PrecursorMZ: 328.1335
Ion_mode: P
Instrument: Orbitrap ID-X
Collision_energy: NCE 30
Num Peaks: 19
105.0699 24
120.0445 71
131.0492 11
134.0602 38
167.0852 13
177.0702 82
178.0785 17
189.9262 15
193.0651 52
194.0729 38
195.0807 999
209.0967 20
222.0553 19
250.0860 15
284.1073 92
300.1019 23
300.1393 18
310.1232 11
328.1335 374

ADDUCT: [M+H-H2O]+
FORMULA: C22H19NO3
SMILES: c1ccc(OCC)c(NC(=O)c2ccccc2C(=O)c2ccccc2)c1
